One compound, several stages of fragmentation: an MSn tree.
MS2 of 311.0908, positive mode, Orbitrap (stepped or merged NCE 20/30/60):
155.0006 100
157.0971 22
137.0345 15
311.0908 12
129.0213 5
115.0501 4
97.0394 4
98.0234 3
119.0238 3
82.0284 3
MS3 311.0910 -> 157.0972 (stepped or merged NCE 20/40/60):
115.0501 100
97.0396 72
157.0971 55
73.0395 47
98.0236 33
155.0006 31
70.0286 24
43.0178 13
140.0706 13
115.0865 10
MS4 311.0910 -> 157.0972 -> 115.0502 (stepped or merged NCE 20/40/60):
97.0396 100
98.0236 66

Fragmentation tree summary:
C13H16ClN4O3+ -(C6H3ClN2O)-> C7H13N2O2+ -(C3H6)-> C4H7N2O2+
1. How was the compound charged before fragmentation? [M+H]+
2. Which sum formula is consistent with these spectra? C13H15ClN4O3
3. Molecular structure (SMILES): CC(C)N1C(=O)CC(NC(=O)Nc2cncc(Cl)c2)C1=O
